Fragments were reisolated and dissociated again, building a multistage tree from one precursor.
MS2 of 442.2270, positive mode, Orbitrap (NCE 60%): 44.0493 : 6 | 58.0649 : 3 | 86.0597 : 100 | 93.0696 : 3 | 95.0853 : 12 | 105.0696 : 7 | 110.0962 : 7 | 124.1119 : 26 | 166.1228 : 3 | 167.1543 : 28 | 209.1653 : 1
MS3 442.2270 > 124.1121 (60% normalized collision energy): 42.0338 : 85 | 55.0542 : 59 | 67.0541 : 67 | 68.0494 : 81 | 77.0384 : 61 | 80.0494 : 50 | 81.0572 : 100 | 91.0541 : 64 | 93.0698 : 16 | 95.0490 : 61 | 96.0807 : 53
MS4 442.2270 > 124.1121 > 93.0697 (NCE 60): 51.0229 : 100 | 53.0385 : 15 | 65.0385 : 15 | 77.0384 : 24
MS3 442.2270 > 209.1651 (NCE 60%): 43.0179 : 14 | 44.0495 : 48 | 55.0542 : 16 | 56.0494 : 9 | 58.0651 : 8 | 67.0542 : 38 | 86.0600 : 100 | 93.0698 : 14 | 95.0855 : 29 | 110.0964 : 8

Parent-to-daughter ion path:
C23H32N5O2S+ -(C15H18N4O2S)-> C8H14N+ -(CH5N)-> C7H9+
C23H32N5O2S+ -(C11H11N3OS)-> C12H21N2O+
Question: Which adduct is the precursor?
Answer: [M+H]+
Question: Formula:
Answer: C23H31N5O2S
Question: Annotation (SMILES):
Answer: Cc1ccc(CNC(=O)c2nnc(CN3CCN(C(C)=O)C4(CCCCC4)C3)s2)cc1
